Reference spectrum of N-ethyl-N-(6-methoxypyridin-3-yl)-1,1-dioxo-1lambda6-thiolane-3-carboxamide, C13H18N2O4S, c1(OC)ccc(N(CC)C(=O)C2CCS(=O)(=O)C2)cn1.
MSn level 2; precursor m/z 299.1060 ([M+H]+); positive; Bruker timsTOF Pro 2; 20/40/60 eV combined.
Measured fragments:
```text
82.066,2 (C5H8N+);
85.011,3 (C4H5S+);
95.061,5 (C5H7N2+);
110.048,2;
123.056,25 (C6H7N2O+);
126.055,8;
129.001,8 (C5H5O2S+);
137.072,14 (C7H9N2O+);
138.079,29 (C7H10N2O+);
146.027,2 (C5H8NO2S+);
147.012,6 (C5H7O3S+);
152.095,3 (C8H12N2O+);
153.103,100 (C8H13N2O+);
207.114,7 (C11H15N2O2+);
299.107,82 (C13H19N2O4S+)
```
Ion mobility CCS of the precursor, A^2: 167.0
